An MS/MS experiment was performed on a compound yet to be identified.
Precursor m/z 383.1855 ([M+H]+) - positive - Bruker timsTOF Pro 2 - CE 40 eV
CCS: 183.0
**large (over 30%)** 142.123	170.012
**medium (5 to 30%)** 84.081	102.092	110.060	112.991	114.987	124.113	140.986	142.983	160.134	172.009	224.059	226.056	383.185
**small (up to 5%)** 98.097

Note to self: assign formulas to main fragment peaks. 224.059 C10H11ClN3O+, 170.012 C6H5ClN3O+, 160.134 C8H18NO2+, 142.123 C8H16NO+, 140.986 C5H2ClN2O+, 112.991 C4H2ClN2+, 110.060 C6H8NO+, 84.081 C5H10N+
State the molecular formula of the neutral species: C18H27ClN4O3
Notes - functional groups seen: amide; tertiary amine; piperidine; morpholine; pyrimidine; aryl chloride
Common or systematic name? 4-(2-{[1-(5-chloropyrimidine-4-carbonyl)piperidin-4-yl]oxy}ethyl)-2,6-dimethylmorpholine
Can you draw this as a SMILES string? CC1CN(CCOC2CCN(C(=O)c3ncncc3Cl)CC2)CC(C)O1
